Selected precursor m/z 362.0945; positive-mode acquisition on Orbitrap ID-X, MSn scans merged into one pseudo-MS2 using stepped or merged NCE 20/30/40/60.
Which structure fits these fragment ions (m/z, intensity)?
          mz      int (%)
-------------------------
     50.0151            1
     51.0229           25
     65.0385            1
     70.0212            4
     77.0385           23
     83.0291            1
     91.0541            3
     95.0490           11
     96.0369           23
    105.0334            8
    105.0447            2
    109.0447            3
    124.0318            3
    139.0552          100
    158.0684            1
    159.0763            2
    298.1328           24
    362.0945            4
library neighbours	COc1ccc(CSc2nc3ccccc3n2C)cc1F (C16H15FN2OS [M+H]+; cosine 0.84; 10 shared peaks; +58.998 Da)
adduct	[M+Na]+
formula	C15H18FN3O3S
rdbe	8
name	3-[(3-fluoro-4-methoxyphenyl)methanesulfonyl]-5H,6H,7H,8H,9H-[1,2,4]triazolo[4,3-a]azepine
smiles	COc1ccc(CS(=O)(=O)c2nnc3n2CCCCC3)cc1F
